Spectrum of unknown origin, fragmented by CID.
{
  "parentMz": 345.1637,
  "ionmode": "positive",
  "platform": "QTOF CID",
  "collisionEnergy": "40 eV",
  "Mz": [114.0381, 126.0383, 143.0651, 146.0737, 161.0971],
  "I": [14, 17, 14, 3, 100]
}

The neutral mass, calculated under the [M+H]+ assumption, is 345.1637 - 1.0073 = 344.1564 Da.
For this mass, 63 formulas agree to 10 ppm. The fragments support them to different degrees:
C12H24N8S2 -0.3 ppm, 100%
C19H24N2O2S +1.7 ppm, 100%
C14H25ClN6S +4.2 ppm, 100%
Fragments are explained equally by C19H24N2O2S and C12H24N8S2; identified formula C19H24N2O2S (+1.7 ppm, RDBE 9).
Fragment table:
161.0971 C11H13O+, loss of C8H12N2OS
146.0737 C10H10O+, loss of C9H15N2OS
143.0651 C6H11N2S+, loss of C13H14O2
126.0383 C6H8NS+, loss of C13H17NO2
114.0381 C5H8NS+, loss of C14H17NO2
Substructure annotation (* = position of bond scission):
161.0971 *C1CCCc2cc(OC)ccc21
146.0737 *Oc1ccc2c(c1)CCCC2*
143.0651 *NCCc1csc(C)n1
126.0383 *CCc1csc(C)n1
The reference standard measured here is 2-(6-methoxy-1,2,3,4-tetrahydronaphthalen-1-yl)-N-[2-(2-methyl-1,3-thiazol-4-yl)ethyl]acetamide, C19H24N2O2S, COc1ccc2c(c1)CCCC2CC(=O)NCCc1csc(C)n1.
